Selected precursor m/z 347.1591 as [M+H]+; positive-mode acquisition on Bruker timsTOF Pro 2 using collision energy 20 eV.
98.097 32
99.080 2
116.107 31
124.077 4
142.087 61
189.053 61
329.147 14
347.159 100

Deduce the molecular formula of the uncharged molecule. C16H21F3N2O3
What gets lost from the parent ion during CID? H2O (water) to 329.147
Assigned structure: COc1ccc(C(NC(=O)N2CCC(C(C)O)C2)C(F)(F)F)cc1
